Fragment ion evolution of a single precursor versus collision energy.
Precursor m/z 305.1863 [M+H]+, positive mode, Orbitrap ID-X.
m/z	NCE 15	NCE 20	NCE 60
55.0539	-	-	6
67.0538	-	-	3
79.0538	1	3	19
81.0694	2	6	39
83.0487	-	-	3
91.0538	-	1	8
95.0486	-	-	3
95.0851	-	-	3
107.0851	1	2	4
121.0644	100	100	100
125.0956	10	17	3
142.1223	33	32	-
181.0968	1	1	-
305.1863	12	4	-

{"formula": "C17H24N2O3", "smiles": "COc1ccc(CNC(=O)NC2CCC23CCOCC3)cc1"}
